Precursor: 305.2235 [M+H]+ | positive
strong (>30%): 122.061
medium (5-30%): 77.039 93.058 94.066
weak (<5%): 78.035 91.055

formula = C18H28N2O2
fragments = 122.061 C7H8NO+, 94.066 C6H8N+, 77.039 C6H5+
rdbe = 6
groups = amide; alcohol; pyrrolidine
smiles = Cc1ccn(C)c1C(=O)N1CCCC1C1CCCCC1(C)O
instrument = Bruker timsTOF Pro 2
collision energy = 60 eV
ccs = 171.4
